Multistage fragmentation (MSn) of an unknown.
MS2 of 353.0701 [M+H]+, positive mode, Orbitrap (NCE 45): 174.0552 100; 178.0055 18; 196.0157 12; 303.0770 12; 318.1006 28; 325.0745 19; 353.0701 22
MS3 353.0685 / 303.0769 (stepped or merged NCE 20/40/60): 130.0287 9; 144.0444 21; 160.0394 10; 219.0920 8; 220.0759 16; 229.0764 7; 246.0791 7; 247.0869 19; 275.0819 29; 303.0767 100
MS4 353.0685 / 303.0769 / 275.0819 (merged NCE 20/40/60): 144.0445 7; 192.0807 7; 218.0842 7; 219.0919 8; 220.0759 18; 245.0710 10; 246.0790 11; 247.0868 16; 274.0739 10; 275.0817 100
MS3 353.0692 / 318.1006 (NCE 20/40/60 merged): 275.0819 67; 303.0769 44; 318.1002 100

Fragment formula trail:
C19H14ClN2O3+, minus CH3Cl gives C18H11N2O3+, minus CO gives C17H11N2O2+
C19H14ClN2O3+, minus Cl gives C19H14N2O3+
Write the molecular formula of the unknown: C19H13ClN2O3. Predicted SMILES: Cn1c2c(c3cc(O)ccc31)C(=O)C(Nc1ccc(Cl)cc1)=CC2=O. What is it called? Antifungal agent 1.
